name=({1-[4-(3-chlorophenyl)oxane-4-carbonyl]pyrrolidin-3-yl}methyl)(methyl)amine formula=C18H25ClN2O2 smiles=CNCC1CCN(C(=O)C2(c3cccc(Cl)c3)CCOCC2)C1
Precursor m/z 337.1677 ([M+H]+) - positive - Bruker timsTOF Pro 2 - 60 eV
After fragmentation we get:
- ABUNDANT (> 30 %): 115.0550 [C9H7+]; 125.0163 [C7H6Cl+]; 129.0708 [C10H9+]; 130.0787 [C10H10+]; 137.0160 [C8H6Cl+]; 142.0783 [C11H10+]
- LESS ABUNDANT (5–30 %): 139.0320 [C8H8Cl+]; 165.0472 [C10H10Cl+]
CCS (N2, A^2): 175.4
